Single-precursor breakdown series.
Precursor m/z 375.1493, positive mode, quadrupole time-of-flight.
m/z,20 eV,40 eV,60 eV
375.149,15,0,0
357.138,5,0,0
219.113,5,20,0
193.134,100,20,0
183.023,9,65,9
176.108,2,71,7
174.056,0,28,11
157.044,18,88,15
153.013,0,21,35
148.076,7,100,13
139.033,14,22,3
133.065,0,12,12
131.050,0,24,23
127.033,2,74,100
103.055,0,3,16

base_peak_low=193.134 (C11H17N2O+); base_peak_high=127.033 (C5H7N2S+)
Question: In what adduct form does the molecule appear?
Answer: [M+H]+
Question: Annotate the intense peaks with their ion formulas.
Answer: 219.113 C12H15N2O2+, 193.134 C11H17N2O+, 176.108 C11H14NO+, 174.056 C10H8NO2+, 157.044 C6H9N2OS+, 153.013 C6H5N2OS+, 148.076 C9H10NO+, 139.033 C6H7N2S+
Question: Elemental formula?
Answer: C18H22N4O3S
Question: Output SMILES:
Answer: CN(C)C(=O)c1cccc(CCNC(=O)Nc2nc3c(s2)COCC3)c1
